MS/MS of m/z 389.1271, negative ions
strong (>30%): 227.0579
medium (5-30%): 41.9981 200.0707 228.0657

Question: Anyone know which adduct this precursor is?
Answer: [M+Cl]-
Question: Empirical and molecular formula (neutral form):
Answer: C20H22N2O4
Question: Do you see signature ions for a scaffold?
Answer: 41.9981 = cyanate
Question: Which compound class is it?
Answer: Benzene and substituted derivatives / Biphenyls and derivatives
Question: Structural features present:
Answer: amide; phenol; carbamate; benzene ring
Question: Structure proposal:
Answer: NC(=O)c1cccc(-c2cc(OC(=O)NC3CCCCC3)ccc2O)c1
Question: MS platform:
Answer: Orbitrap ID-X
Question: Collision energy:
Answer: NCE 60
